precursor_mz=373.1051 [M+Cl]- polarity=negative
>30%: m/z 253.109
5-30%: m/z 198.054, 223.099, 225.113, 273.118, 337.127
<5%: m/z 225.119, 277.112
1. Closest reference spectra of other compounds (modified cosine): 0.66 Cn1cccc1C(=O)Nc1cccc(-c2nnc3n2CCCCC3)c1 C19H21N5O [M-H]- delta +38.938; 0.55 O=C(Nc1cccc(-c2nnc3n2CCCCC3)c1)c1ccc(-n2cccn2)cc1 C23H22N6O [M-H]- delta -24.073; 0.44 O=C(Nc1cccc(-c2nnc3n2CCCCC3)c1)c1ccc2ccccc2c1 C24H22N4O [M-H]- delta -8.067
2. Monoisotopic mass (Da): 338.1354
3. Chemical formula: C16H17F3N4O
4. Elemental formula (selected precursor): C16H17ClF3N4O-
5. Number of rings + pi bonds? 9
6. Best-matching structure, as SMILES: C(=O)(CC(F)(F)F)Nc1cccc(-c2nnc3n2CCCCC3)c1
7. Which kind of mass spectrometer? Bruker timsTOF Pro 2
8. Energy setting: 40 eV
9. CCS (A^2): 252.3
